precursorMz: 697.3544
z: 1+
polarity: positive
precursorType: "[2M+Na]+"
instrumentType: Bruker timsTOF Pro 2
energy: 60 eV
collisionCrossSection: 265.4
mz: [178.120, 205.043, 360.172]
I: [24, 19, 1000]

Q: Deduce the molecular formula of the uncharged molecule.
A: C17H27N3O2S
Q: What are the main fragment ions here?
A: 360.172 C17H27N3NaO2S+
Q: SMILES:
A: CCc1cnc(CCNC(=O)N2CCC(C3CCCO3)CC2)s1
